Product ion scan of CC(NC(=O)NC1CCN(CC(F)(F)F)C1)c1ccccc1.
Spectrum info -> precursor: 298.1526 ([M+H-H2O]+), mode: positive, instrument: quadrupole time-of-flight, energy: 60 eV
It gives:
80.049,100|78.034,15|108.049,5|109.043,5|120.079,4|133.074,3
CCS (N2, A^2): 162.7
